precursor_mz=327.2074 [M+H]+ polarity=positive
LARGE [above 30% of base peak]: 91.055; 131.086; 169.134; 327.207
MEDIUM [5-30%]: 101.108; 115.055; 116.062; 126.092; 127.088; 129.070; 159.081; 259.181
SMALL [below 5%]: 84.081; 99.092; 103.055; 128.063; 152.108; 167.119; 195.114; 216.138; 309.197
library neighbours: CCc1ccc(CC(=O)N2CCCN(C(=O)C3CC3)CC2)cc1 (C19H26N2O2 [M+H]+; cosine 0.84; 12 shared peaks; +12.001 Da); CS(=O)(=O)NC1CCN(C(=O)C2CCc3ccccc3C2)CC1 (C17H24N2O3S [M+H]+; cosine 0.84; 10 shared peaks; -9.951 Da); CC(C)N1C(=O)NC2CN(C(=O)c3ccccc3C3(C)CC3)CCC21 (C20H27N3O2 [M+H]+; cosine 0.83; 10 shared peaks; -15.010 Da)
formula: C20H26N2O2
fragments: 259.181 C16H23N2O+, 169.134 C9H17N2O+, 159.081 C11H11O+, 131.086 C10H11+, 126.092 C7H12NO+, 116.062 C9H8+, 101.108 C5H13N2+, 91.055 C7H7+
diagnostic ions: 91.055 = benzyl/tropylium
smiles: O=C(C1CC1)N1CCCN(C(=O)C(c2ccccc2)C2CC2)CC1
instrument: Bruker timsTOF Pro 2
collision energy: 20/40/60 eV combined
ccs: 173.9
